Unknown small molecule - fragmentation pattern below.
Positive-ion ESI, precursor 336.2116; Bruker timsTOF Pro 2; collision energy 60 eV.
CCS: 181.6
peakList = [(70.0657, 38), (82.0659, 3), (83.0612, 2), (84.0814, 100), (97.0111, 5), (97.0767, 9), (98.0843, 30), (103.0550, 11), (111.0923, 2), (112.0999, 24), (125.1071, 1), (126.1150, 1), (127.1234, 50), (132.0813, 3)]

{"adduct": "[M+H]+", "formula": "C18H29N3OS", "smiles": "CC(C(=O)NCC1(c2cccs2)CCCC1)N1CCN(C)CC1"}
